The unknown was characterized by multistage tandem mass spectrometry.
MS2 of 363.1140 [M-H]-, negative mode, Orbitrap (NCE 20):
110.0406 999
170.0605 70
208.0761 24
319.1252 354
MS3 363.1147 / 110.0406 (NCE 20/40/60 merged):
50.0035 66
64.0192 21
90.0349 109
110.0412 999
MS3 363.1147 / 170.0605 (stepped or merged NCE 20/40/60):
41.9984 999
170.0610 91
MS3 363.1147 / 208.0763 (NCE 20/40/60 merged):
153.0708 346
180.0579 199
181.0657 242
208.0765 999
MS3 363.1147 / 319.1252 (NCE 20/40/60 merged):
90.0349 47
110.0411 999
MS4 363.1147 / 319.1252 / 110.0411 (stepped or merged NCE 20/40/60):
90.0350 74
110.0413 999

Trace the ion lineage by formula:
C21H16FN2O3-, minus C15H11NO3 gives C6H5FN-
C21H16FN2O3-, minus C10H8FNO2 gives C11H8NO-
C21H16FN2O3-, minus C7H6FNO2 gives C14H10NO-
C21H16FN2O3-, minus CO2 gives C20H16FN2O-, minus C14H11NO gives C6H5FN-
{"formula": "C21H17FN2O3", "smiles": "O=C(NCC1CN(c2ccc(F)cc2)C(=O)O1)c1cccc2ccccc12"}
